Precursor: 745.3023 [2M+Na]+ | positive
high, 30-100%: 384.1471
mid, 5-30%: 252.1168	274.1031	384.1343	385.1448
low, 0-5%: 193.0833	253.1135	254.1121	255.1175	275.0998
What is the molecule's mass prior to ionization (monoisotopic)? 361.1572
Predicted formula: C17H23N5O2S
Annotate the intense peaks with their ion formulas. 252.1168 C12H18N3OS+
Compound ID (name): N-{1-[1-(3-cyclopropyl-1,2,4-oxadiazol-5-yl)ethyl]-3-(4-methyl-1,3-thiazol-2-yl)pyrrolidin-3-yl}acetamide
Write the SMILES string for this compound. CC(=O)NC1(c2nc(C)cs2)CCN(C(C)c2nc(C3CC3)no2)C1
MS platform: Bruker timsTOF Pro 2
Which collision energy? 40 eV
Collision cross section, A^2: 269.6
